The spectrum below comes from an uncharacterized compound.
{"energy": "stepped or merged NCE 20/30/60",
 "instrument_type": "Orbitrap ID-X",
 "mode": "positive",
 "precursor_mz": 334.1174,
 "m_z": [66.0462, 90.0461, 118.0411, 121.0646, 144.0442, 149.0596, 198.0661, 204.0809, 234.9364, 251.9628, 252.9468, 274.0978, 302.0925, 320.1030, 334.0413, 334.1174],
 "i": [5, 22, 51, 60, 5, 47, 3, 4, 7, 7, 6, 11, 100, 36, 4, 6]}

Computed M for [M+H]+: 334.1174 - 1.0073 = 333.1101
Q: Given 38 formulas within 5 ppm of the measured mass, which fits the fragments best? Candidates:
C9H13F2N9O3 -2.5 ppm, 94%
C19H15N3O3 -3.7 ppm, 94%
C10H17FN7O3P -4.0 ppm, 94%
Result: C19H15N3O3 (-3.7 ppm, RDBE 14). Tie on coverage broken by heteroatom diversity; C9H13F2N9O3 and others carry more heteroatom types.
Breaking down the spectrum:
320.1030 C18H14N3O3+, loss of CH2
302.0925 C18H12N3O2+, loss of methanol (CH4O)
274.0978 C17H12N3O+, loss of C2H4O2
204.0809 C15H10N+, loss of C4H6N2O3
198.0661 C11H8N3O+, loss of C8H8O2
149.0596 C9H9O2+, loss of C10H7N3O
121.0646 C8H9O+, loss of C11H7N3O2
118.0411 C8H6O+, loss of C11H10N3O2
90.0461 C7H6+, loss of C12H10N3O3
Structural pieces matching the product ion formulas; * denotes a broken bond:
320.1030 *OC(=O)c1ccc(Cn2c(-c3nnco3)cc3ccccc32)cc1
302.0925 *C(=O)c1ccc(Cn2c(-c3nnco3)cc3ccccc32)cc1
274.0978 *c1ccc(Cn2c(-c3nnco3)cc3ccccc32)cc1
204.0809 *c1ccc(Cn2c(*)cc3ccccc32)cc1
The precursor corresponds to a C19H15N3O3 species with structure COC(=O)c1ccc(Cn2c(-c3nnco3)cc3ccccc32)cc1.
